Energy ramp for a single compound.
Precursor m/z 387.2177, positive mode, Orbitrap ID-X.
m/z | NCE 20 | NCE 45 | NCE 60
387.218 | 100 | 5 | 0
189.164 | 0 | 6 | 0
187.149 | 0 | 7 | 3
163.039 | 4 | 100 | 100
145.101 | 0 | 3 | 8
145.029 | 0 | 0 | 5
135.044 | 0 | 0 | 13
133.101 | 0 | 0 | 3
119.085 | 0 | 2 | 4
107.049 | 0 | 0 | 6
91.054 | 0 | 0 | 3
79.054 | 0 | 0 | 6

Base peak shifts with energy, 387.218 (C23H31O5+) first, then 163.039 (C9H7O3+) at the top of the ramp.
1. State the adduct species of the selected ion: [M+H-H2O]+
2. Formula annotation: C23H32O6
3. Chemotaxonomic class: Fatty acid esters
4. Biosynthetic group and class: Terpenoids / Sesquiterpenoids / Drimane sesquiterpenoids
5. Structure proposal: CC=CC=CC=CC(=O)OC1C=C(CO)C(O)(C(=O)O)C2(C)CCCC(C)(C)C12
6. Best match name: Ustusoic acid A
